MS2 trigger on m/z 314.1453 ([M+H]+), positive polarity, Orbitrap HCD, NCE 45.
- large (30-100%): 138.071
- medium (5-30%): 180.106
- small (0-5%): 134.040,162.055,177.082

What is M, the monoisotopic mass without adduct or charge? 313.1391. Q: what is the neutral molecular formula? C18H17F2N3. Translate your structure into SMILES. C1CN(c2ccccc2F)CCN1Cc1ccc(C#N)cc1F.
